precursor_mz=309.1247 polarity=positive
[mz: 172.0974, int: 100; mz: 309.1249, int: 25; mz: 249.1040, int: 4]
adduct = [M+H]+
neutral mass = 308.1172
candidate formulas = C15H17FN2O4 (+0.6 ppm), C16H21O4P (-1.0 ppm), C17H21ClO3 (-1.6 ppm); 43 CHNOPSFCl formulas within 10 ppm
formula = C15H17FN2O4
precursor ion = C15H18FN2O4+
smiles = COC(=O)C1CN(Cc2nc3cc(F)ccc3o2)CC(C)O1
name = methyl (6R)-4-[(5-fluoro-1,3-benzoxazol-2-yl)methyl]-6-methylmorpholine-2-carboxylate
instrument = Bruker timsTOF Pro 2
collision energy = 20 eV
ccs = 171.2
